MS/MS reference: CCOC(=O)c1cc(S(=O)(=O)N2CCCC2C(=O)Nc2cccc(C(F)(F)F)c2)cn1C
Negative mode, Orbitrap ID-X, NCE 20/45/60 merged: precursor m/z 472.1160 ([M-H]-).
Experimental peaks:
{"peakList": [[124.040, 100], [216.033, 65], [160.037, 53], [80.050, 27], [472.116, 25], [152.071, 22], [123.032, 4], [311.071, 3], [255.074, 2], [201.066, 2], [144.012, 2]]}
